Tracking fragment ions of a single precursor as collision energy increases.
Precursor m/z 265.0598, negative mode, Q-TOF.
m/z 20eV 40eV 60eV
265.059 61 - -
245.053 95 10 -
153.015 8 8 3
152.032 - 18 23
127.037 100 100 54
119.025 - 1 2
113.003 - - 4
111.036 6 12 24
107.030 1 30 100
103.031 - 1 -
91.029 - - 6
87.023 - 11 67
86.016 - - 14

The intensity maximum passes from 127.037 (C7H5F2-) at low energy to 107.030 (C7H4F-) at high energy.
ADDUCT: [M-H]-
FRAGMENTS: 245.053 C13H7F2N2O-; 152.032 C8H4F2N-; 127.037 C7H5F2-; 111.036 C5H4FN2-; 107.030 C7H4F-; 87.023 C7H3-; 86.016 C7H2-
FORMULA: C13H9F3N2O
SMILES: O=C(Cc1ccc(F)c(F)c1)Nc1ccncc1F
